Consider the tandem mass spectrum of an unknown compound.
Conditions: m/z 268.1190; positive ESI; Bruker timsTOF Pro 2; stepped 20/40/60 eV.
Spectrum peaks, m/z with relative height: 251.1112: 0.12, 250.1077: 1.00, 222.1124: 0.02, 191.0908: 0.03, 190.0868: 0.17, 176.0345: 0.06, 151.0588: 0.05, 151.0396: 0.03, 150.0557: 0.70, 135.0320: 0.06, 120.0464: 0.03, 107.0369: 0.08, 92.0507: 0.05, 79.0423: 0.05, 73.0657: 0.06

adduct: [M+H]+
formula: C13H17NO5
smiles: c1(OC)cc(NC(=O)C(CC)OC)ccc1C(=O)O
name: 2-methoxy-4-(2-methoxybutanamido)benzoic acid
